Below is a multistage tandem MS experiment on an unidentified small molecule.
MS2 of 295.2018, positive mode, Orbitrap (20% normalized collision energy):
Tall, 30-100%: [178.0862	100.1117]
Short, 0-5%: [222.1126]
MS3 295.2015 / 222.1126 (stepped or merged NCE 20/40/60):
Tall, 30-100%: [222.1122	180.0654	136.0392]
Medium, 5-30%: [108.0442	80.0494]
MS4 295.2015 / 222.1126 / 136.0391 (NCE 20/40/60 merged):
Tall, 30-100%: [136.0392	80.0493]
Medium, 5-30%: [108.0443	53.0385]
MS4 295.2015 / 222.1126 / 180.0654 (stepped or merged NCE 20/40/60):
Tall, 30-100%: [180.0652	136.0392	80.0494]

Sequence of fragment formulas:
C16H27N2O3+, minus C4H11N gives C12H16NO3+, minus C5H10O gives C7H6NO2+
C16H27N2O3+, minus C4H11N gives C12H16NO3+, minus C3H6 gives C9H10NO3+
adduct	[M+H]+
formula	C16H26N2O3
smiles	C(CN(CC)CC)OC(=O)c1ccc(N)cc1OCCC
name	Propoxycaine
